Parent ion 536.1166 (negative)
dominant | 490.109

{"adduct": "[M+HCOO]-", "neutral_mass": "491.1183", "formula": "C25H22ClN5O2S", "fragments": "490.109 C25H21ClN5O2S-", "rdbe": "17", "class": "Organoheterocyclic compounds / Thienodiazepines", "smiles": "Cc1sc2c(c1C)C(c1ccc(Cl)cc1)=NC(CC(=O)Nc1ccc(O)cc1)c1nnc(C)n1-2", "name": "birabresib", "instrument": "Orbitrap ID-X", "collision_energy": "NCE 15%"}
